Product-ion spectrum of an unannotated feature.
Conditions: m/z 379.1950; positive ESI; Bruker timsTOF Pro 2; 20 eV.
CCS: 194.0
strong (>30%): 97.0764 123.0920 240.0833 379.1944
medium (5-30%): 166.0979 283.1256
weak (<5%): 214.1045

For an [M+H]+ ion, the uncharged species has mass 379.1950 - 1.0073 = 378.1877 Da.
Taking C19H24F2N4O2 from the 73 candidates at 10 ppm (+2.6 ppm error, RDBE 9).
Key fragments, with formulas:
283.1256 C14H17F2N2O2+, loss of C5H8N2
240.0833 C12H12F2NO2+, loss of C7H13N3
214.1045 C11H14F2NO+, loss of C8H11N3O
166.0979 C8H12N3O+, loss of C11H13F2NO
123.0920 C7H11N2+, loss of C12H14F2N2O2
97.0764 C5H9N2+, loss of C14H16F2N2O2
These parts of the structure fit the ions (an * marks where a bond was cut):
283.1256 *C(C)NC(=O)N1CCC(Oc2ccc(F)cc2F)CC1
240.0833 *C(=O)N1CCC(Oc2ccc(F)cc2F)CC1
214.1045 *N1CCC(Oc2ccc(F)cc2F)CC1
166.0979 *C(=O)NC(C)c1cn(C)nc1C
Structure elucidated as n1(C)cc(C(C)NC(=O)N2CCC(Oc3ccc(F)cc3F)CC2)c(C)n1; its formula is C19H24F2N4O2.
